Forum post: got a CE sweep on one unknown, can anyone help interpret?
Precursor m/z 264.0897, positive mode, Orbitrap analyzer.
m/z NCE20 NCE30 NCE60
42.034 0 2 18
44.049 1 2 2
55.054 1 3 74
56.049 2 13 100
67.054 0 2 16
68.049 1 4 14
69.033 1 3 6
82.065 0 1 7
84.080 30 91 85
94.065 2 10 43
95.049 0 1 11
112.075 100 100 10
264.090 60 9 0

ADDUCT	[M+H]+
FORMULA	C13H14ClN3O
SMILES	Clc1ccc(-c2noc(C3CCNCC3)n2)cc1
